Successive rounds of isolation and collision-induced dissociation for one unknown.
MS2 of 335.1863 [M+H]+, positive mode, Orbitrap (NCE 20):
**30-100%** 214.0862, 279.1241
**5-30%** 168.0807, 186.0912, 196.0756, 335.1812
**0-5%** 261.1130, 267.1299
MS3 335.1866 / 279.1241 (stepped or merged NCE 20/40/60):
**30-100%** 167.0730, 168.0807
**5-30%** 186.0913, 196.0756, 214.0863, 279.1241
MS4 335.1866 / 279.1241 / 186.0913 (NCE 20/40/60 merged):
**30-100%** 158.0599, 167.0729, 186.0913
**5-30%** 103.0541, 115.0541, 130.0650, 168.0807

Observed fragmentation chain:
C20H23N4O+, minus C4H8 gives C16H15N4O+
{"formula": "C20H22N4O", "smiles": "CC(C)(C)n1nccc1NC(=O)c1nc2ccccc2cc1C1CC1"}
